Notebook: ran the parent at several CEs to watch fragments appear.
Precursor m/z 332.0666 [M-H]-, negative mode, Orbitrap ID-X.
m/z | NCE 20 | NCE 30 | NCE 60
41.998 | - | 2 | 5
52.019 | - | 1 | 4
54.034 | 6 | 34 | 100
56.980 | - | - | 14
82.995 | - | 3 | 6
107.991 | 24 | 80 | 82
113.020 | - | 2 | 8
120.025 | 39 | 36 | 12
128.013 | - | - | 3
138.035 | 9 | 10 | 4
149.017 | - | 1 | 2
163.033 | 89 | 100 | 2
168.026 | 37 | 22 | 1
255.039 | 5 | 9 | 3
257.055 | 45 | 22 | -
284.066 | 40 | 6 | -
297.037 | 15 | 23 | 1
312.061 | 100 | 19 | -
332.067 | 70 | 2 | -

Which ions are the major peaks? 312.061 C16H11FN3OS-, 297.037 C15H8FN3OS-, 284.066 C15H11FN3S-, 163.033 C8H7N2S-, 120.025 C7H3FN-
Which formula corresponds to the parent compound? C16H13F2N3OS
Please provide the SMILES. C(=O)(NCc1ccc(F)cc1F)c1cc(-c2cccs2)nn1C
